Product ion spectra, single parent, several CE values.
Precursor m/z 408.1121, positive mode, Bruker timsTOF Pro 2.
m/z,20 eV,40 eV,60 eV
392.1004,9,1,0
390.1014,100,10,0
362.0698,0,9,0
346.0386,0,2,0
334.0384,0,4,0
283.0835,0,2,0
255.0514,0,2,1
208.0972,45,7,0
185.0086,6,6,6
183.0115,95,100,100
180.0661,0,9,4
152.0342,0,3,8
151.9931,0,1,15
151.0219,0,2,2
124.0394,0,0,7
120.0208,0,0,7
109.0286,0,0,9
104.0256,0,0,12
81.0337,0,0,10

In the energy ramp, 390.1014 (C19H20NO6S+) starts as the base peak and 183.0115 (C8H7O3S+) ends as it.
1. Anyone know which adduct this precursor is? [M+H]+
2. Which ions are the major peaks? 390.1014 C19H20NO6S+, 208.0972 C11H14NO3+, 183.0115 C8H7O3S+, 151.9931 C7H4O2S+, 104.0256 C7H4O+
3. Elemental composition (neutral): C19H21NO7S
4. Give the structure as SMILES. CCOc1cc(NC(=O)c2ccccc2S(C)(=O)=O)c(C(=O)O)cc1OCC
